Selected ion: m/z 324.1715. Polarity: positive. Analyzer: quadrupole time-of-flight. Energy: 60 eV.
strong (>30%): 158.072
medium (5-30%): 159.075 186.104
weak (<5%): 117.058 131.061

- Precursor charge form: [M+H]+
- Possible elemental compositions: C13H27Cl2N5 (-0.4 ppm), C19H21N3O2 (+2.6 ppm), C16H25ClF3N (+4.5 ppm), C24H21N (-9.8 ppm); 29 CHNOPSFCl formulas within 10 ppm
- Which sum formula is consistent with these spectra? C19H21N3O2
- Assign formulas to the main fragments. 186.104 C11H12N3+, 158.072 C9H8N3+
- Anyone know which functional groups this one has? alcohol; benzene ring; pyridine; pyrazole
- State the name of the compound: 1-(3,5-dimethylphenoxy)-3-[5-(pyridin-4-yl)-1H-pyrazol-1-yl]propan-2-ol
- Please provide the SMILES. c1cc(-c2ccnn2CC(O)COc2cc(C)cc(C)c2)ccn1
